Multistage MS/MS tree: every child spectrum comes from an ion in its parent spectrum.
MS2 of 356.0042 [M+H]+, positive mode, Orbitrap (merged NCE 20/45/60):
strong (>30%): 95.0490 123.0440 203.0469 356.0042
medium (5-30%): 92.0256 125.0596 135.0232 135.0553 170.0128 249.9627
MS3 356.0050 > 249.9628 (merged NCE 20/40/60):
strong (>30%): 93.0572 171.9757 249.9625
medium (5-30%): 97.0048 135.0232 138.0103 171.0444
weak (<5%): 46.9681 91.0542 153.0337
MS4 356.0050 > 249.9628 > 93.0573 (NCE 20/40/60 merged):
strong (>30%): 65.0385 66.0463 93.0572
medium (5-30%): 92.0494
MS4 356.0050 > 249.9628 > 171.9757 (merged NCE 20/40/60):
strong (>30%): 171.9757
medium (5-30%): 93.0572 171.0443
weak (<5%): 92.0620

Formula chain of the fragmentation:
C14H16BrNO3P+ -(C7H6O)-> C7H10BrNO2P+ -(CH3BrO2P)-> C6H7N+
C14H16BrNO3P+ -(C7H6O)-> C7H10BrNO2P+ -(CH3O2P)-> C6H7BrN+
Formula	C14H15BrNO3P
Smiles	COc1ccc(OP(C)(=O)Nc2cccc(Br)c2)cc1
Name	4-methoxyphenyl N-(3-bromophenyl)-P-methylphosphonamidoate
